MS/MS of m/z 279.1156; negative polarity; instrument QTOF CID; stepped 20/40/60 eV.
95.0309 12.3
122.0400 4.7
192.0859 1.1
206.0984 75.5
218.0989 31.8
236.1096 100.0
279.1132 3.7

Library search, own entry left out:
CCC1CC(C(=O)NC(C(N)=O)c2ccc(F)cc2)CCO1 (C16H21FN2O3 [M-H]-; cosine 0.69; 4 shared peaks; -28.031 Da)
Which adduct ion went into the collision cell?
[M-H]-
Suggest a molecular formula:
C14H17FN2O3
Peak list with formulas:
236.1096 C13H15FNO2-; 218.0989 C13H13FNO-; 206.0984 C12H13FNO-; 122.0400 C7H5FN-; 95.0309 C6H4F-
Groups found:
amide; benzene ring; aryl fluoride
Report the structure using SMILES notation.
CC1OCCC1C(=O)NC(C(N)=O)c1ccc(F)cc1
